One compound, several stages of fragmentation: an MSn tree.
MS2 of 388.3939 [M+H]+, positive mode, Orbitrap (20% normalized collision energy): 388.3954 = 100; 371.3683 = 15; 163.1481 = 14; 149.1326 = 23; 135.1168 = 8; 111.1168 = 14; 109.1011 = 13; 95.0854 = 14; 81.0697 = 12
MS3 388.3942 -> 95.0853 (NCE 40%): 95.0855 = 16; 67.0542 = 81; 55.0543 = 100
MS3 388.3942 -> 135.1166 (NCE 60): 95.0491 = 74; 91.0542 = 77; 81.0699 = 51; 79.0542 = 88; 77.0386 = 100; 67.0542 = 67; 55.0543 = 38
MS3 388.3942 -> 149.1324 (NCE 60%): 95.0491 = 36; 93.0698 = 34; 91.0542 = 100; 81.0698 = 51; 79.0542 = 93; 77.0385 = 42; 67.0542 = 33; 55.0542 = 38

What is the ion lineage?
C27H50N+ -(C20H39N)-> C7H11+
C27H50N+ -(C17H35N)-> C10H15+
C27H50N+ -(C16H33N)-> C11H17+
{"formula": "C27H49N", "smiles": "CC(C)CCCC(C)C1CCC2C3CCC4CC(N)CCC4(C)C3CCC12C"}
